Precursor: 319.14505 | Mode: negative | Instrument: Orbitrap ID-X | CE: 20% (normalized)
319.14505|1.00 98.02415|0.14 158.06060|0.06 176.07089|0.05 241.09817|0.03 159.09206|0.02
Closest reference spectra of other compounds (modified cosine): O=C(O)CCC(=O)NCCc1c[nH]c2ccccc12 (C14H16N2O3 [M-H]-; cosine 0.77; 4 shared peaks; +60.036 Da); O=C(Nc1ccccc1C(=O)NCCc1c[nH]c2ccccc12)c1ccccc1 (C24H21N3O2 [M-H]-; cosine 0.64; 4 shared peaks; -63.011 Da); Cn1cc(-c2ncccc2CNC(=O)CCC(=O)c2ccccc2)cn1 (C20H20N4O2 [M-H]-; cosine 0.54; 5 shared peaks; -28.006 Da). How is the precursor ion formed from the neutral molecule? [M-H]-. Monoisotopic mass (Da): 320.1525. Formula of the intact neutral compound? C20H20N2O2. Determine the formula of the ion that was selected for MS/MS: C20H19N2O2-. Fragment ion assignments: 241.09817 C14H13N2O2-, 176.07089 C10H10NO2-, 158.06060 C10H8NO-, 98.02415 C4H4NO2-. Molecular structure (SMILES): c1(CCNC(=O)CCC(=O)c2ccccc2)c[nH]c2ccccc12.
